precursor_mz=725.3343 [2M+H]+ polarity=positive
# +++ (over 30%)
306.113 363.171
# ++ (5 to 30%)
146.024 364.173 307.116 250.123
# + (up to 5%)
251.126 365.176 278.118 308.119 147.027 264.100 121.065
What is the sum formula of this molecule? C22H22N2O3
What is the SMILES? Cc1ccc2c(CC(=O)Nc3cccc(C(=O)NC4CC4)c3)coc2c1C
Which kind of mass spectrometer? Bruker timsTOF Pro 2
CE: 20/40/60 eV combined
CCS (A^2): 266.0
